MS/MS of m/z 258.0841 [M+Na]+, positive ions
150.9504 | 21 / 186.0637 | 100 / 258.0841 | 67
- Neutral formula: C11H13N3O3
- Candidate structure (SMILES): Cc1cc(=O)n(CCC(=O)O)c2nn(C)cc12
- Instrument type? Orbitrap ID-X
- Energy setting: NCE 30
